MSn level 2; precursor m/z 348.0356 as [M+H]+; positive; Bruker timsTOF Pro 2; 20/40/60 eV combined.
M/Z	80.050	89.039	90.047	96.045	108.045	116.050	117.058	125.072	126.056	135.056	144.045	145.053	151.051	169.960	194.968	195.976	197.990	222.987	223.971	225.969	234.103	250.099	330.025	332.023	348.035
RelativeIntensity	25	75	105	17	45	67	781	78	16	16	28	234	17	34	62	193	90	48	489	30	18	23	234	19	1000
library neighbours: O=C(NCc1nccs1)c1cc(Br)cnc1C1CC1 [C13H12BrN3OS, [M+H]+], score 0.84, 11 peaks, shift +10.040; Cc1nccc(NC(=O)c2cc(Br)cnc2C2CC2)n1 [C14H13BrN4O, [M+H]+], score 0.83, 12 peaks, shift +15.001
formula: C15H14BrN3O2
precursor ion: C15H15BrN3O2+
fragments: 330.025 C15H13BrN3O+; 223.971 C9H7BrNO+; 195.976 C8H7BrN+; 194.968 C8H6BrN+; 145.053 C9H7NO+; 125.072 C6H9N2O+; 117.058 C8H7N+; 116.050 C8H6N+
neutral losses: H2O (water) to 330.025
name: 5-bromo-2-cyclopropyl-N-(3-hydroxy-6-methylpyridin-2-yl)pyridine-3-carboxamide
smiles: Oc1ccc(C)nc1NC(=O)c1cc(Br)cnc1C1CC1
